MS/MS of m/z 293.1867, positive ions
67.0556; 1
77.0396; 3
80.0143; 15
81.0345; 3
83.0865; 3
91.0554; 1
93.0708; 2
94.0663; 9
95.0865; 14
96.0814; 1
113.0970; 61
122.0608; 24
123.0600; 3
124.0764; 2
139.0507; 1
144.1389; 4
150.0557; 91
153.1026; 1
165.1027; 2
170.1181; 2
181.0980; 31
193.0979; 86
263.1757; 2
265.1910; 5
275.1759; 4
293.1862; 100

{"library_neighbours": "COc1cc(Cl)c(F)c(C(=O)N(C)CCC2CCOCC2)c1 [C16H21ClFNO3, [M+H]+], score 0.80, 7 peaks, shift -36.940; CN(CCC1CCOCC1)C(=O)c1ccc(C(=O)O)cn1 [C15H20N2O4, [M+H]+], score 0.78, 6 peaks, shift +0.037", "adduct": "[M+H]+", "candidate_formulas": "C9H24N8OS (+0.2 ppm), C13H25FN2O4 (-1.4 ppm), C16H24N2O3 (+2.5 ppm), C14H29O4P (-3.2 ppm), C13H28N2O3S (-9.0 ppm); 14 CHNOPSFCl formulas within 10 ppm", "formula": "C16H24N2O3", "fragments": "193.0979 C10H13N2O2+, 150.0557 C8H8NO2+, 113.0970 C7H13O+", "groups": "amide", "smiles": "CN(CCC1CCOCC1)C(=O)c1onc2c1CCCC2", "name": "N-methyl-N-[2-(oxan-4-yl)ethyl]-4,5,6,7-tetrahydro-2,1-benzoxazole-3-carboxamide", "instrument": "Bruker timsTOF Pro 2", "collision_energy": "stepped 20/40/60 eV", "ccs": "173.1"}
